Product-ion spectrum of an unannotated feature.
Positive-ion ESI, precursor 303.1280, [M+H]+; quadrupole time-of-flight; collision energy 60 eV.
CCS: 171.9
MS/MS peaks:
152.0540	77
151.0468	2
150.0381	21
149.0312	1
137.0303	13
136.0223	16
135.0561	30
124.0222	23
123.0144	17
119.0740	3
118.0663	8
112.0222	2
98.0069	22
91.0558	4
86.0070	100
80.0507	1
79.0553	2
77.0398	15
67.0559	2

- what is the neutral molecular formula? C15H18N4OS
- Structural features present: amide; pyrazole; thiazole
- Structure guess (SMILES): O=C(NC1(c2nccs2)CCCC1)c1cc(C2CC2)[nH]n1
